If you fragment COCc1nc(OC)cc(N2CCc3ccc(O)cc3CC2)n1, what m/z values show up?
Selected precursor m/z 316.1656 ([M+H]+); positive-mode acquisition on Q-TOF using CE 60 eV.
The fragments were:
intense [over 30%] | 82.030,91.055,105.070,115.055,117.071,127.055,133.066,145.066,146.063,147.071,151.075
moderate [5 to 30%] | 77.040,103.055,107.050,121.065,122.072,131.050,160.076,162.092
CCS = 173.5
